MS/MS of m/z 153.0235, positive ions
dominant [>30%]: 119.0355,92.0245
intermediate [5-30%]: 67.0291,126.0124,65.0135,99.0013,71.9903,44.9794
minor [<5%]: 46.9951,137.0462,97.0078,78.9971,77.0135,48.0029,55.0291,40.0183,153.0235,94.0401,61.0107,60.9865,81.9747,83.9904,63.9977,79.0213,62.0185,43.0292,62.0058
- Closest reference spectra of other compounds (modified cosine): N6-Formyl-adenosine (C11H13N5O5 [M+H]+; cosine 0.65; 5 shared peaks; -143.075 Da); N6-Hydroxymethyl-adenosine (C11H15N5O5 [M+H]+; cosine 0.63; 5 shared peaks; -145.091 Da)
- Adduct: [M+H]+
- Monoisotopic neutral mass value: 152.0157
- Molecular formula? C5H4N4S
- Main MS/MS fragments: 119.0355 C5H3N4+
- Assigned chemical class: Imidazopyrimidines / Purines and purine derivatives
- Enter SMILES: Sc1ncnc2nc[nH]c12
- Name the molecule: mercaptopurine
- MS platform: Orbitrap ID-X
- CE: 60% (normalized)
